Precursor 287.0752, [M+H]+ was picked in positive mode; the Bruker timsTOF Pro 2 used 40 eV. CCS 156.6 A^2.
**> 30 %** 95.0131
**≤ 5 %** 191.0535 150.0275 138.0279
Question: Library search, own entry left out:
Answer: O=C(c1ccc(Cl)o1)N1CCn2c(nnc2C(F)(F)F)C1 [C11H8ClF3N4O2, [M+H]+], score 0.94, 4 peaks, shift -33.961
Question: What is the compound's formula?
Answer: C11H9F3N4O2
Question: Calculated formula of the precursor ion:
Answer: C11H10F3N4O2+
Question: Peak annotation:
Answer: 95.0131 C5H3O2+
Question: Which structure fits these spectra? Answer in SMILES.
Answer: c1coc(C(=O)N2CCn3c(nnc3C(F)(F)F)C2)c1
